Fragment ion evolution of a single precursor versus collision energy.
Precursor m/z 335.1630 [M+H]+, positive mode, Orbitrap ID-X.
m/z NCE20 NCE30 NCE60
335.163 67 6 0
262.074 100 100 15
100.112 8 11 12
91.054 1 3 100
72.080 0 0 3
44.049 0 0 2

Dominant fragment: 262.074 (C13H13ClN3O+) at low energy, 91.054 (C7H7+) at high energy.
{"fragments": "262.074 C13H13ClN3O+, 100.112 C6H14N+, 91.054 C7H7+", "formula": "C17H23ClN4O", "smiles": "CCN(CC)CCn1ncc(NCc2ccccc2)c(Cl)c1=O"}
